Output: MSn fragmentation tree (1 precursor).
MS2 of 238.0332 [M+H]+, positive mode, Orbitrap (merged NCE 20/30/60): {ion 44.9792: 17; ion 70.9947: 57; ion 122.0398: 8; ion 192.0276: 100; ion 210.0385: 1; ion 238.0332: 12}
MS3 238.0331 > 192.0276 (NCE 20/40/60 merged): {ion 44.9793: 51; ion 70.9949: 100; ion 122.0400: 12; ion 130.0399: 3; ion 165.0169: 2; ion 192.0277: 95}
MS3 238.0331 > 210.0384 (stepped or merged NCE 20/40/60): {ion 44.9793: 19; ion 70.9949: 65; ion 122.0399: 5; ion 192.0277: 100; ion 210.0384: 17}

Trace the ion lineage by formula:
C11H9FNO2S+ -(CH2O2)-> C10H7FNS+
C11H9FNO2S+ -(CO)-> C10H9FNOS+
Molecular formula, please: C11H8FNO2S
Translate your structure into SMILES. c1cccc(-c2nc(CC(=O)O)cs2)c1F
